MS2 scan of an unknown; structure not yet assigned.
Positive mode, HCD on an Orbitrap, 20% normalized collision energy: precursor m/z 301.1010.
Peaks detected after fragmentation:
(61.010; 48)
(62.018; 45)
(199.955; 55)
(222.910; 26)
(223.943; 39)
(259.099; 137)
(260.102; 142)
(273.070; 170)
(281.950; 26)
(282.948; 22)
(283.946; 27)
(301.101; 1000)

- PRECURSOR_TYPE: [M+H]+
- What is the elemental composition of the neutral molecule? C14H10F2N6
- Best-matching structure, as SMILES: CCn1cnc2c(Nc3cc(F)cc(F)c3)nc(C#N)nc21
- Compound: Cruzain-IN-1
